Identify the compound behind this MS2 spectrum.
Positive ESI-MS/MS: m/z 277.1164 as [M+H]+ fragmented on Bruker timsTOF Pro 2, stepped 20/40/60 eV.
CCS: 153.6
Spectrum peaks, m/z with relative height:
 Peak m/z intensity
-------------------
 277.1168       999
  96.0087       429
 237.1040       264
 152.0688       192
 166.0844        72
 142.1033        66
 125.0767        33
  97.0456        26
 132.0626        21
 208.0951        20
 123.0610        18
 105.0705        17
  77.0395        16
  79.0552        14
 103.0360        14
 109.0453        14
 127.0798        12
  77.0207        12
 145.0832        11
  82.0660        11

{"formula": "C12H15F3N2O2", "smiles": "CC1(C)CN(C(=O)c2ccon2)CCC1C(F)(F)F"}
